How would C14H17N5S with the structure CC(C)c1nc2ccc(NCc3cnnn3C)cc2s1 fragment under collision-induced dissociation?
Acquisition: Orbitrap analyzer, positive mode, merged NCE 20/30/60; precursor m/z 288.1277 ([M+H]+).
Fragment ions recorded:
68.049 <37.0>, 151.032 <34.2>, 177.048 <63.3>, 178.056 <42.4>,
193.079 <94.1>, 205.079 <23.9>, 260.122 <46.9>, 288.128 <100.0>
